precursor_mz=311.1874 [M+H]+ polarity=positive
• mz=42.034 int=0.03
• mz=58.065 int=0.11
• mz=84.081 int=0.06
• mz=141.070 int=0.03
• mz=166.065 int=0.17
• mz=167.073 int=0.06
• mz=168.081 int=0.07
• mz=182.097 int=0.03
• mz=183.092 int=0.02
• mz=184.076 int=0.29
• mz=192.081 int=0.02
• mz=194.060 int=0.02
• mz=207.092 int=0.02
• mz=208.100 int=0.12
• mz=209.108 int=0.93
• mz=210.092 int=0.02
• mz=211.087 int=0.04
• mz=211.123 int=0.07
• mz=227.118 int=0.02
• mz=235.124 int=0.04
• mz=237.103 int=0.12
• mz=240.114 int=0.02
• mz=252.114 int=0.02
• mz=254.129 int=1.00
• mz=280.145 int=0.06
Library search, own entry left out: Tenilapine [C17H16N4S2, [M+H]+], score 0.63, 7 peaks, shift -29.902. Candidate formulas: C10H24ClFN8 (+1.5 ppm), C18H22N4O (+2.5 ppm), C8H20F2N10O (+3.7 ppm); 13 CHNOPSFCl formulas within 5 ppm. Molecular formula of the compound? C18H22N4O. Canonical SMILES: Cc1ccccc1-c1cc(N2CCN(C)CC2)ncc1C(N)=O. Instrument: Orbitrap ID-X. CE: NCE 60%.
